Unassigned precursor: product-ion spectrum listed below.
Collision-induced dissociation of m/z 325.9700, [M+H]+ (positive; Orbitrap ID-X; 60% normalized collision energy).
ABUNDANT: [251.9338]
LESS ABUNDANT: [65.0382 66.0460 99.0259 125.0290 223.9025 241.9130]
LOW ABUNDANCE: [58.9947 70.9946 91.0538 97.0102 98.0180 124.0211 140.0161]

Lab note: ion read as [M+H]+, so M = 325.9700 - 1.0073 = 324.9627 Da.
Elemental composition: C9H12INO2S, -1.9 ppm, RDBE 4.
Here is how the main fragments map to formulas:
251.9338 C6H7INS+, loss of C3H6O2 (methyl acetate or propionic acid)
125.0290 C6H7NS+, loss of C3H6IO2
124.0211 C6H6NS+, loss of C3H7IO2
66.0460 C5H6+, loss of C4H7INO2S
65.0382 C5H5+, loss of C4H8INO2S
The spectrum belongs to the C9H12INO2S compound CCOC(=O)C(C)(C)c1csc(I)n1.
